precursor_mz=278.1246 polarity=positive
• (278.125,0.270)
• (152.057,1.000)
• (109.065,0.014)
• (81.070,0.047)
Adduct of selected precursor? [M+H]+. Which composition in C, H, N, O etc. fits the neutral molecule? C12H15N5O3. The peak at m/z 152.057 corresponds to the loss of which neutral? C7H10O2. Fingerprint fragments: 152.057 = protonated guanine. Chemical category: Nucleosides, nucleotides, and analogues / Nucleoside and nucleotide analogues. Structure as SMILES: n1(C2CC(O)C(CO)C2=C)cnc2c(=O)nc(N)[nH]c21. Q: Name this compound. Entecavir. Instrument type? Orbitrap ID-X. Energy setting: NCE 20%.
